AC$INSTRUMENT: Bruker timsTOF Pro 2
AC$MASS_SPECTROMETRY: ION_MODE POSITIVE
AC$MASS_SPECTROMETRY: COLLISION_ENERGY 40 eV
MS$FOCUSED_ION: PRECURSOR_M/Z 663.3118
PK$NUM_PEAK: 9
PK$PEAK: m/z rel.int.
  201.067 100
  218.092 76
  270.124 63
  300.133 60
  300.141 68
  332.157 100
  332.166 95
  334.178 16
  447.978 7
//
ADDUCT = [2M+H]+
NEUTRAL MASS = 331.1532
FORMULA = C17H21N3O4
SMILES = COc1ccc(-c2cc(C(=O)NC3COCCC3OC)[nH]n2)cc1
